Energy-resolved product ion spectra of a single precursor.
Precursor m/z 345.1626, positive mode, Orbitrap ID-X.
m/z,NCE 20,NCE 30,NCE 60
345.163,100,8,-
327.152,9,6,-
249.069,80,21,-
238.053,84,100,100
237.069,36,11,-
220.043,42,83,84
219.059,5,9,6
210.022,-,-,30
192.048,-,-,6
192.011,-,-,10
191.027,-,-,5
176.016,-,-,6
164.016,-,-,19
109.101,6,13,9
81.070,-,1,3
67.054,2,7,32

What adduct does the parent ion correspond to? [M+H]+. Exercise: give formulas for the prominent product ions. 249.069 C12H13N2O2S+; 237.069 C11H13N2O2S+; 220.043 C11H10NO2S+; 164.016 C8H6NOS+; 109.101 C8H13+; 67.054 C5H7+. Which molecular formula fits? C19H24N2O2S. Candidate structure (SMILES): C1C=C(CCNC(=O)c2c(C)sc3ccn(CC)c(=O)c23)CCC1. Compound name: N-[2-(CYCLOHEX-1-EN-1-YL)ETHYL]-5-ETHYL-2-METHYL-4-OXO-4H,5H-THIENO[3,2-C]PYRIDINE-3-CARBOXAMIDE.
